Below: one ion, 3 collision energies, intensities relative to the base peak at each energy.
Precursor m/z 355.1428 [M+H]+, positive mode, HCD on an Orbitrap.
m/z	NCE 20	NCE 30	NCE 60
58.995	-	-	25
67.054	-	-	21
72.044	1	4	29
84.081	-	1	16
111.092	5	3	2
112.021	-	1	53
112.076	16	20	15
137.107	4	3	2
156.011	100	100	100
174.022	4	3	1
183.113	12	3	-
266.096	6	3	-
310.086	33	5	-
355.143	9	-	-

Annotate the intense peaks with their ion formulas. 310.086 C13H16N3O4S+; 183.113 C9H15N2O2+; 156.011 C6H6NO2S+; 112.076 C6H10NO+; 112.021 C5H6NS+; 84.081 C5H10N+; 72.044 C3H6NO+; 67.054 C5H7+. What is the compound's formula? C15H22N4O4S. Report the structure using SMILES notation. CC(NC(=O)C1CCN(C(=O)N(C)C)CC1)c1ncc(C(=O)O)s1.
